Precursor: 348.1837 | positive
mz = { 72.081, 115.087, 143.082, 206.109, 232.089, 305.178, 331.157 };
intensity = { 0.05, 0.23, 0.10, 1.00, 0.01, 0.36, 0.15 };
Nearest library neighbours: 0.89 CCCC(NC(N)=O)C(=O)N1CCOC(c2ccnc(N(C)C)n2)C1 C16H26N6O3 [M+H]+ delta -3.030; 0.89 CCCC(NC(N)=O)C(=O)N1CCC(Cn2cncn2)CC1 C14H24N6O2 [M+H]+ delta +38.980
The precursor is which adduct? [M+H]+
Assigned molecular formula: C17H22FN5O2
Which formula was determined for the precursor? C17H23FN5O2+
What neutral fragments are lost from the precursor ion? CHNO (isocyanic acid) to 305.178
Tentative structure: CCCC(NC(N)=O)C(=O)N1CCN(c2cccc(F)c2C#N)CC1
Which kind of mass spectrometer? Bruker timsTOF Pro 2
Energy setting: 20 eV
CCS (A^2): 261.2
